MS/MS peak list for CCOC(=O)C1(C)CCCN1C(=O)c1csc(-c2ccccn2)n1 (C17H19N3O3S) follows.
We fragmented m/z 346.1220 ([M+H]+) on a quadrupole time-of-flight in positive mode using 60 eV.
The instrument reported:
mz,intensity
161.0175,100
189.0127,51
122.0066,17
78.0344,17
134.0067,11
105.0455,4
117.0452,3
CCS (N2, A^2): 174.9
